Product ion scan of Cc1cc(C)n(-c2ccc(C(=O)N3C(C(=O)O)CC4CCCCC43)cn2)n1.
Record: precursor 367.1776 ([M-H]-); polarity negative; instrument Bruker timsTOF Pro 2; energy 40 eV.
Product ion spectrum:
95.0618 999 C5H7N2-
150.0926 26 C9H12NO-
172.0884 494 C10H10N3-
227.1197 54 C14H15N2O-
239.0935 46 C13H11N4O-
321.1737 28 C19H21N4O-
323.1877 28 C19H23N4O-
Collision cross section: 198.6
